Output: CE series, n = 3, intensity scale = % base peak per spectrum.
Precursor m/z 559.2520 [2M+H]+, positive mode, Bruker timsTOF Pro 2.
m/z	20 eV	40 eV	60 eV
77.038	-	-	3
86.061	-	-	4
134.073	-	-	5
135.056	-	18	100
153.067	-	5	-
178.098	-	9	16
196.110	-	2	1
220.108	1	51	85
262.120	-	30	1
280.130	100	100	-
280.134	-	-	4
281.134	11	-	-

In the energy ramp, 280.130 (C13H18N3O4+) starts as the base peak and 135.056 (C7H7N2O+) ends as it.
Assigned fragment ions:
280.130 C13H18N3O4+; 262.120 C13H16N3O3+; 220.108 C11H14N3O2+; 178.098 C9H12N3O+; 135.056 C7H7N2O+
Chemical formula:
C13H17N3O4
Top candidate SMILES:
O=C(O)CC1COCCN1C(=O)c1cc(C2CC2)[nH]n1
